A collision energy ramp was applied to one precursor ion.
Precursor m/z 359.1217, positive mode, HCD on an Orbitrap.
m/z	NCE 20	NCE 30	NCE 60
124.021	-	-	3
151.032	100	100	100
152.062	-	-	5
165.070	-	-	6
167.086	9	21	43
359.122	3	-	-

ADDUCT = [M+H]+
FORMULA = C22H18N2OS
SMILES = O=C(CC(c1ccccc1)c1ccccc1)Nc1nc2ccccc2s1
NAME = IGS-1.76
